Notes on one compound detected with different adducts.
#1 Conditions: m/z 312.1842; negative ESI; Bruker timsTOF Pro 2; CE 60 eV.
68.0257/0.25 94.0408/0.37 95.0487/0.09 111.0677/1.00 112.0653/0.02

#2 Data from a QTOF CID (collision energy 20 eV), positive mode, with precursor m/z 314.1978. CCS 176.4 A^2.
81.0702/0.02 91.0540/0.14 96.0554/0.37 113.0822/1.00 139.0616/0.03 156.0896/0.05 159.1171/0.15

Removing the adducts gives 313.1915 from 312.1842 as [M-H]-, 313.1905 from 314.1978 as [M+H]+.
Q: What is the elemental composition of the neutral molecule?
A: C17H23N5O
Q: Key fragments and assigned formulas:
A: from the [M-H]- precursor, 111.0677 C4H7N4-, 94.0408 C4H4N3-, 68.0257 C2H2N3-
Q: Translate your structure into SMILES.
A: CC(NC(=O)NC(c1ccccc1)C1CCCC1)c1nc[nH]n1
